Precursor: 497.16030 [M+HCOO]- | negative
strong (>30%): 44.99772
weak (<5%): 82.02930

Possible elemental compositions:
C17H24F4N6O2S (+0.8 ppm), C20H26FN4O5P (-0.9 ppm), C24H25ClN4O3 (+1.3 ppm), C23H33O3PS2 (+2.7 ppm), C22H22ClFN8 (-4.2 ppm); 129 CHNOPSFCl formulas within 5 ppm
Which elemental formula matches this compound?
C24H25ClN4O3
Major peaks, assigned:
82.02930 C4H4NO-
Anyone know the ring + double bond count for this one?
14
Tentative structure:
CC(=O)N1CCN(c2ccccc2CNC(=O)c2c(-c3ccccc3Cl)noc2C)CC1
MS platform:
Orbitrap ID-X
CE:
60% (normalized)
